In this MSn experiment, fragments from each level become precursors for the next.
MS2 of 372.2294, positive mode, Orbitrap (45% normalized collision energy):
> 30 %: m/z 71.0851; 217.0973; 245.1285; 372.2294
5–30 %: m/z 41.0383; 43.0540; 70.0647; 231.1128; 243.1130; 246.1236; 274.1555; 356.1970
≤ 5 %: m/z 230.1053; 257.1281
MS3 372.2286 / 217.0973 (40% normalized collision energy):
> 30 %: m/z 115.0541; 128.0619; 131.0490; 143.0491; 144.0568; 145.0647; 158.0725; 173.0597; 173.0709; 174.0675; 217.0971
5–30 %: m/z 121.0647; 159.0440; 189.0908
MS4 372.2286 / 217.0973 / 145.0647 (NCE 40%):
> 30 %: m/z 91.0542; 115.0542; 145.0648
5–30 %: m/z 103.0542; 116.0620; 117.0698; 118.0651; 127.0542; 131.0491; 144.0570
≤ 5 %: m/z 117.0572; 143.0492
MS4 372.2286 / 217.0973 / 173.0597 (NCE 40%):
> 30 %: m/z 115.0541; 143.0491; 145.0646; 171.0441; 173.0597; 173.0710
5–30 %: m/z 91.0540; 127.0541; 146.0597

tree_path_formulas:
C21H30N3O3+, minus C9H17NO gives C12H13N2O2+, minus CH4N2 gives C11H9O2+
Question: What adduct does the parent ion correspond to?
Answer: [M+H]+
Question: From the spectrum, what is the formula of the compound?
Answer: C21H29N3O3
Question: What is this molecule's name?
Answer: 1-[2-(3,4-DIMETHOXYPHENYL)-4H,5H,6H,7H,8H-PYRAZOLO[1,5-A][1,4]DIAZEPIN-5-YL]-2-ETHYLBUTAN-1-ONE
Question: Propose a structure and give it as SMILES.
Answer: CCC(CC)C(=O)N1CCCn2nc(-c3ccc(OC)c(OC)c3)cc2C1
